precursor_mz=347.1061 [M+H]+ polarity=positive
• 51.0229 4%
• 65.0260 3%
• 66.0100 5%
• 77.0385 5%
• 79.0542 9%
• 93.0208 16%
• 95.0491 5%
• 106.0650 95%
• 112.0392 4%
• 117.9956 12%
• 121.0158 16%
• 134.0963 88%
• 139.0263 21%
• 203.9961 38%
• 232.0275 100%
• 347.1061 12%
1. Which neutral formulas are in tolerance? C17H18N2O4S (+0.3 ppm), C25H14O2 (-1.6 ppm), C18H19FN2S2 (+4.2 ppm); 49 CHNOPSFCl formulas within 5 ppm
2. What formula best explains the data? C17H18N2O4S
3. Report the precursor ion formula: C17H19N2O4S+
4. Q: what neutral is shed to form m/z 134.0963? C8H7NO4S
5. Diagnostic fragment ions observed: 77.0385 = phenyl
6. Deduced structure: CCS(=O)(=O)c1c[nH]c(=O)c(C(=O)N2CCCc3ccccc32)c1
7. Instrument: Orbitrap ID-X, MSn scans merged into one pseudo-MS2
8. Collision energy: NCE 20/30/40/60 merged
